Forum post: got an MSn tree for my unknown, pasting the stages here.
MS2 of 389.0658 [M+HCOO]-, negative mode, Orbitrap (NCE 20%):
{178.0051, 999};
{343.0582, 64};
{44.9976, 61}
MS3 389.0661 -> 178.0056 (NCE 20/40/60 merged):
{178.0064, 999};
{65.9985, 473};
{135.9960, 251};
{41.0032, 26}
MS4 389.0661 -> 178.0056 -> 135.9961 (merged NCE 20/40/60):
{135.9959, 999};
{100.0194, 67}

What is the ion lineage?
C17H14ClN4O5- -(C8H9N3O4)-> C9H5ClNO- -(C2H2O)-> C7H3ClN-
FORMULA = C16H13ClN4O3
SMILES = Cn1nc(C(=O)NCc2cc(-c3ccc(Cl)cc3)on2)ccc1=O
